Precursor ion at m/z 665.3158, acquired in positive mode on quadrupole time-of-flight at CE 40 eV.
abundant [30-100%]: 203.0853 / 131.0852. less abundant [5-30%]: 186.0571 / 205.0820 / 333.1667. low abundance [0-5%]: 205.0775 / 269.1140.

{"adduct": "[2M+H]+", "neutral_mass": "332.1558", "formula": "C18H24N2O2S", "smiles": "NC(=O)C1CCCN(C(=O)CSC2CCCc3ccccc32)C1", "name": "1-[2-(1,2,3,4-tetrahydronaphthalen-1-ylsulfanyl)acetyl]piperidine-3-carboxamide"}
